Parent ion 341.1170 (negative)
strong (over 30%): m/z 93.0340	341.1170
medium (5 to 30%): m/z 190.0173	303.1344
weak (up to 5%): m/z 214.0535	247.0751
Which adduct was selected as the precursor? [M-H]-. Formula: C15H22N2O5S. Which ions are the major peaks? 247.0751 C9H15N2O4S-; 190.0173 C6H8NO4S-; 93.0340 C6H5O-. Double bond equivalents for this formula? 6. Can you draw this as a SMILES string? CN(CCOc1ccccc1)S(=O)(=O)N1CCC(C(=O)O)CC1. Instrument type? Orbitrap ID-X. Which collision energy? NCE 20%.
